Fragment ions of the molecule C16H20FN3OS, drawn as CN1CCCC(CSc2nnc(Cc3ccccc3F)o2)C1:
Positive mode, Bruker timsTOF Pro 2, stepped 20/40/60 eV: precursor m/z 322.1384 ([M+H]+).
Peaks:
144.084:100 322.139:98 112.113:81 187.090:49 110.097:15 97.089:11 84.081:7 98.097:6 96.081:6 82.066:4 70.066:4 113.042:2 79.055:2
